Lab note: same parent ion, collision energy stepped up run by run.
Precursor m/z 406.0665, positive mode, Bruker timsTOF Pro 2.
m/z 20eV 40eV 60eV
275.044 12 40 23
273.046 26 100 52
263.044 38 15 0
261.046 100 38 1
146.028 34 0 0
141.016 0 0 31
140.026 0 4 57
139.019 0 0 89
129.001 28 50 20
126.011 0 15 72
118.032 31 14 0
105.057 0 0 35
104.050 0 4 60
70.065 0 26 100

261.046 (C10H14ClN2O2S+) rules the low-energy spectrum, and 70.065 (C4H8N+) rules the high-energy one.
Adduct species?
[M+H]+
Interpreted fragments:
273.046 C11H14ClN2O2S+; 261.046 C10H14ClN2O2S+; 146.028 C5H8NO2S+; 140.026 C7H7ClN+; 129.001 C5H5O2S+; 126.011 C6H5ClN+; 118.032 C4H8NOS+; 70.065 C4H8N+
From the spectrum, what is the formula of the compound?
C15H20ClN3O4S2
Compound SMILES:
NC(=O)CSCCC(=O)Nc1ccc(Cl)c(S(=O)(=O)N2CCCC2)c1
